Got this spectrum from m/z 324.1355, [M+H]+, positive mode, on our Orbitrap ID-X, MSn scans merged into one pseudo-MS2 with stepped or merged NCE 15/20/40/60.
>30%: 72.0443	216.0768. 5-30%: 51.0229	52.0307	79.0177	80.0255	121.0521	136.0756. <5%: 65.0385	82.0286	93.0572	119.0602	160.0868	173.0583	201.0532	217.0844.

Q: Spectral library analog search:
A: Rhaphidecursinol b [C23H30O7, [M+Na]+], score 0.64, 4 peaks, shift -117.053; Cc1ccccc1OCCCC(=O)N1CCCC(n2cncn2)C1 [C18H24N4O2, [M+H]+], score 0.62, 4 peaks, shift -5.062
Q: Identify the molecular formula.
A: C18H17N3O3
Q: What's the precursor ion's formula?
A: C18H18N3O3+
Q: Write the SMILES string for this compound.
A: Cc1ccccc1OCc1ccc(-c2nc(C#N)c(N(C)C)o2)o1
